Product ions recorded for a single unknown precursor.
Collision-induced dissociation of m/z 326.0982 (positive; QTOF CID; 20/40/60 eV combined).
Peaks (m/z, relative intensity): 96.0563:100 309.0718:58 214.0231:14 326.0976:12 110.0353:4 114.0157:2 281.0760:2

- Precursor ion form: [M+H]+
- Neutral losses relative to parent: H3N (ammonia) to 309.0718
- Formula: C12H10F3N7O
- What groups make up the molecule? amide, pyrazole, pyrimidine, trifluoromethyl
- Any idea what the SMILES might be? Cn1ncc(CNC(=O)c2cc3nccc(C(F)(F)F)n3n2)n1
